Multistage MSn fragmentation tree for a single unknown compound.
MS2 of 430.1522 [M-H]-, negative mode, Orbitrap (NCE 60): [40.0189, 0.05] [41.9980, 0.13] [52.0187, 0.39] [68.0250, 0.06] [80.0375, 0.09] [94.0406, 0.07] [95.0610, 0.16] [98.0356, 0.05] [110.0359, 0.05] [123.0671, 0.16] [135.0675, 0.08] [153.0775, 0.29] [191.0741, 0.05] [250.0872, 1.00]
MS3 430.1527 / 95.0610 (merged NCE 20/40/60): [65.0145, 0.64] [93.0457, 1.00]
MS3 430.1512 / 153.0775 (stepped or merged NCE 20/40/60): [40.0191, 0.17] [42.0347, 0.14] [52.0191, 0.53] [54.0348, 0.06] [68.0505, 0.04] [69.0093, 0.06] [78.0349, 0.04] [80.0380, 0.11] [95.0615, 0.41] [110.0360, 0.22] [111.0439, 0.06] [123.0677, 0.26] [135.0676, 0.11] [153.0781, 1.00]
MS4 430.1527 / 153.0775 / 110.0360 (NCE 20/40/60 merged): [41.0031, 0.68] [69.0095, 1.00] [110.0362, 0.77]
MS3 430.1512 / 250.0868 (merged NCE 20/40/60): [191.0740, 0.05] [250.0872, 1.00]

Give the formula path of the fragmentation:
C23H20N5O4-, minus C17H11NO3 gives C6H9N4O-, minus C2H5N gives C4H4N3O-
C23H20N5O4-, minus C7H8N4O2 gives C16H12NO2-
Identify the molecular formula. C23H21N5O4. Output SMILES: COC(=O)c1cccc(C#Cc2cccc(NC(=O)N3CCn4nnc(CO)c4C3)c2)c1.
